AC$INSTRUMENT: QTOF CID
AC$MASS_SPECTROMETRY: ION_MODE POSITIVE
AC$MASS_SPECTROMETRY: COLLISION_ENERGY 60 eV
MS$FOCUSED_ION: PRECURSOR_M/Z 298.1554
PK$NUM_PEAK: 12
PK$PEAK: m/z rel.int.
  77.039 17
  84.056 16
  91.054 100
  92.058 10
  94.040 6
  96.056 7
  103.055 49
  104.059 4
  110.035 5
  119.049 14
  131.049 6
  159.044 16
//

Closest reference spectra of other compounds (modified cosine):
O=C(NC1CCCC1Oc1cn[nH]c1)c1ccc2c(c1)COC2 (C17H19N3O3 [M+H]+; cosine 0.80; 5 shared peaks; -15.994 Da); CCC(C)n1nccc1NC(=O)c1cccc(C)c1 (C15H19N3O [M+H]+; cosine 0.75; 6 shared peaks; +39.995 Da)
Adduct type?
[M+H]+
Formula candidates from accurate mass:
C9H21ClFN7O (+0.4 ppm), C17H19N3O2 (+1.3 ppm), C11H25Cl2N5 (-1.9 ppm), C16H24ClNO2 (-4.8 ppm), C10H16FN9O (+6.5 ppm); 22 CHNOPSFCl formulas within 10 ppm
What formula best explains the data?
C17H19N3O2
Annotate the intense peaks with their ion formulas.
103.055 C8H7+; 91.054 C7H7+; 77.039 C6H5+
Any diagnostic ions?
91.054 = benzyl/tropylium, 77.039 = phenyl
Annotated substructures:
amide, benzene ring, pyrazole
Propose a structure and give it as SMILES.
CC(C1CC1)n1nccc1NC(=O)C1COc2ccccc21
